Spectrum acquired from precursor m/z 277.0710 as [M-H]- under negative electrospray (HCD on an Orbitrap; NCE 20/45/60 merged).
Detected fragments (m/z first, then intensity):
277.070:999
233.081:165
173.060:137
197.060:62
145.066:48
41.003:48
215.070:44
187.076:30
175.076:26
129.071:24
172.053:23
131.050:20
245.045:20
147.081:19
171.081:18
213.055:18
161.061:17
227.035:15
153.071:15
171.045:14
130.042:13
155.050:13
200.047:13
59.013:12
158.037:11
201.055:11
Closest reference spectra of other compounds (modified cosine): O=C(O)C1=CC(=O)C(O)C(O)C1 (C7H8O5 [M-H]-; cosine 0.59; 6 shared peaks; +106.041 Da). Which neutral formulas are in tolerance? C9H14F4O5 (+1.9 ppm), C14H14O6 (-2.7 ppm), C10H10F4N4O (-2.9 ppm), C6H16ClFN4O5 (-3.8 ppm); 16 CHNOPSFCl formulas within 5 ppm. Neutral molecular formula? C14H14O6. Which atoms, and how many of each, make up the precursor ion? C14H13O6-. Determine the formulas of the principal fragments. 233.081 C13H13O4-, 197.060 C13H9O2-, 173.060 C11H9O2-. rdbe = 8. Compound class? Benzoic acids and derivatives. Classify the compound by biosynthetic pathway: Shikimates and Phenylpropanoids / Coumarins / Isocoumarins. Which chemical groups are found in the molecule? lactone, phenol, alcohol, benzene ring. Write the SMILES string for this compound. CC12CC(O)C(O)C=C1c1cc(O)cc(O)c1C(=O)O2. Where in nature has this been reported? Alternaria alternata.
